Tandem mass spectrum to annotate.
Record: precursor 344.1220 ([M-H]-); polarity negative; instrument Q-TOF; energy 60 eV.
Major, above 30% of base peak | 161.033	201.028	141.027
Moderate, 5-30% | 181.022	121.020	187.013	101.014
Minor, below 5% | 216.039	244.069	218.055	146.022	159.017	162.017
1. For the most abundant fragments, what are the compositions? 201.028 C8H4F3N2O-, 181.022 C8H3F2N2O-, 161.033 C6H4F3N2-, 141.027 C6H3F2N2-, 121.020 C6H2FN2-
2. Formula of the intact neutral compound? C15H18F3N3O3
3. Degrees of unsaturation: 7
4. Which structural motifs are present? amide; lactam; methoxy; pyridine; trifluoromethyl
5. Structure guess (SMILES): C(=O)(CN1CCCCC(OC)C1=O)Nc1ccc(C(F)(F)F)nc1
6. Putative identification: 2-(3-methoxy-2-oxoazepan-1-yl)-N-[6-(trifluoromethyl)pyridin-3-yl]acetamide
